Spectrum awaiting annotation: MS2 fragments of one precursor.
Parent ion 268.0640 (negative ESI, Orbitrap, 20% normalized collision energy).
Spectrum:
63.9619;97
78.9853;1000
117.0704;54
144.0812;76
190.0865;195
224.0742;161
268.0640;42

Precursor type [M-H]-; M(neutral) = 268.0640 + 1.0073 = 269.0713 Da.
5 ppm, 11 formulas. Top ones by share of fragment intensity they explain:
C7H16ClN5O2S -0.2 ppm, 69%
C15H12ClN3 -2.6 ppm, 8%
C12H15NO4S -3.4 ppm, 100%
C10H9F2N5O2 -4.3 ppm, 14%
m/z 144.0812 fits C10H10N- from C12H15NO4S but has no sub-formula in C7H16ClN5O2S.
Fragments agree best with C12H15NO4S, which has 6 rings plus double bonds and a -3.4 ppm error.
Product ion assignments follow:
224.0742 C11H14NO2S-, loss of carbon dioxide (CO2)
190.0865 C11H12NO2-, loss of CH2O2S
144.0812 C10H10N-, loss of C2H4O4S
78.9853 CH3O2S-, loss of C11H11NO2
63.9619 O2S-, loss of C12H14NO2
Confirmed: CS(=O)(=O)N1CCc2ccccc2C1CC(=O)O (C12H15NO4S).
